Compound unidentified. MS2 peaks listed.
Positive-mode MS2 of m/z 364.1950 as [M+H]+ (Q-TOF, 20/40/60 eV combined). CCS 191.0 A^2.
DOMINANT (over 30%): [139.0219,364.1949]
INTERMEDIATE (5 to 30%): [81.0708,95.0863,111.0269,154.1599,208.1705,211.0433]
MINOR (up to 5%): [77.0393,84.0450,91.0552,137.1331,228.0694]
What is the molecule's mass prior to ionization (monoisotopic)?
363.1868
What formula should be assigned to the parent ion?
C20H30NO3S+
Give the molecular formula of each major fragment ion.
211.0433 C10H11O3S+, 208.1705 C13H22NO+, 154.1599 C10H20N+, 139.0219 C7H7OS+, 111.0269 C6H7S+, 95.0863 C7H11+, 91.0552 C7H7+, 81.0708 C6H9+
The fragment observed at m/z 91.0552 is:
C7H7+
Which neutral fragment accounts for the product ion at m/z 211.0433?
C10H19N
Which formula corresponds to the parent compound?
C20H29NO3S
Calc. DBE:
7
Anyone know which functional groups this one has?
amide; benzene ring; pyrrolidine
Translate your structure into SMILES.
Cc1ccc(S(=O)(=O)CCC(=O)N2CCCC2C2CCCCC2)cc1
